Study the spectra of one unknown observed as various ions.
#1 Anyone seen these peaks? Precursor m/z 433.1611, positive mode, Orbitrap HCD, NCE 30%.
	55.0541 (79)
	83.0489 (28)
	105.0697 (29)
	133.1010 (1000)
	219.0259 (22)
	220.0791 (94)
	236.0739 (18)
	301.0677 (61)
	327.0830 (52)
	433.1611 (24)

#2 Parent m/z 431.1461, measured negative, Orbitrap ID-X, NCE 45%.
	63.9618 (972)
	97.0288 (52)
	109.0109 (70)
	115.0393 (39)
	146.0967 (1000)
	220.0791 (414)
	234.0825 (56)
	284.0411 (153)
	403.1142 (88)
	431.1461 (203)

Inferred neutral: 432.1538 from 433.1611 as [M+H]+; 432.1534 from 431.1461 as [M-H]-
formula	C22H28N2O3S2
fragments	from the [M-H]- precursor, 403.1142 C20H23N2O3S2-; 284.0411 C12H14NO3S2-; 220.0791 C12H14NOS-; 146.0967 C10H12N-; 63.9618 O2S-
smiles	CCc1ccc(C(C)NS(=O)(=O)c2cc3c(s2)CCN(C(=O)C2CCC2)C3)cc1
name	5-CYCLOBUTANECARBONYL-N-[1-(4-ETHYLPHENYL)ETHYL]-4H,5H,6H,7H-THIENO[3,2-C]PYRIDINE-2-SULFONAMIDE
